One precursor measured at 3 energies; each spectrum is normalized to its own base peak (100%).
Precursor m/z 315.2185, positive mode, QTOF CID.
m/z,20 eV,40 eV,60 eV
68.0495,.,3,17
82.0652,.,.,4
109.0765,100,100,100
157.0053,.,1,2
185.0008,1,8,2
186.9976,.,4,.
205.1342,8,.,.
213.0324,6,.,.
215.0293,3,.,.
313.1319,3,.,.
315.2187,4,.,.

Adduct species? [M+H]+. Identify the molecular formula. C18H26N4O. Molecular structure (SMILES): CCOc1ccccc1N1CCN(Cc2cn(C)nc2C)CC1.
